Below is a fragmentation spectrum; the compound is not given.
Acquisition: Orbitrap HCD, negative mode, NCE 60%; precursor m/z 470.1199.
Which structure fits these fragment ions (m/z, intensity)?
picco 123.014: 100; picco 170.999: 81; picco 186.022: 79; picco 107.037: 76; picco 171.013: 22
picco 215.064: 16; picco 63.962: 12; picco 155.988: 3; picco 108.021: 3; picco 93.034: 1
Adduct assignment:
[M-H]-
What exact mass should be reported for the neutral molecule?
471.1286
Molecular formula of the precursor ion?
C23H24N3O4S2-
Q: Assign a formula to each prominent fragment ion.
186.022 C7H8NO3S-; 170.999 C6H5NO3S-; 123.014 C6H5NS-
Q: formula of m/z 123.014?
C6H5NS-
Anyone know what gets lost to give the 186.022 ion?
C16H16N2OS
Molecular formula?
C23H25N3O4S2
Number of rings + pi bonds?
13
Substructure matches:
amide; methoxy; aniline nitrogen; sulfonamide; benzene ring
Compound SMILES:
COc1ccc(S(=O)(=O)NCCCC(=O)Nc2ccc(Sc3ccc(N)cc3)cc2)cc1
Record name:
BI-6C9
